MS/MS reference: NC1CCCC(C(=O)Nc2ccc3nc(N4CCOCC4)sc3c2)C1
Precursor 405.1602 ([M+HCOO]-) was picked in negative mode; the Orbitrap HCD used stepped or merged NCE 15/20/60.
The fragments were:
strong (>30%): 61.9878
medium (5-30%): 44.9977 359.1542 [C18H23N4O2S-]
weak (<5%): 189.0365 [C9H7N3S-]
